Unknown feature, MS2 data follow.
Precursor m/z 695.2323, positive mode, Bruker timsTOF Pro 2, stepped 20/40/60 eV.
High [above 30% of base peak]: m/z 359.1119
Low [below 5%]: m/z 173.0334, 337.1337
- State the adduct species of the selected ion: [2M+Na]+
- Enter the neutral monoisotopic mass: 336.1222
- formula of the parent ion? C36H32N8NaO6+
- Label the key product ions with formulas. 359.1119 C18H16N4NaO3+
- Interpret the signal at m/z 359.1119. C18H16N4NaO3+
- Candidate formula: C18H16N4O3
- Compute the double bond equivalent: 13
- Does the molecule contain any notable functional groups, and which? amide; benzene ring; pyridine; pyrimidine
- 2D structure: CN(C)C(=O)c1cccc(NC(=O)c2cnc3ccccn3c2=O)c1
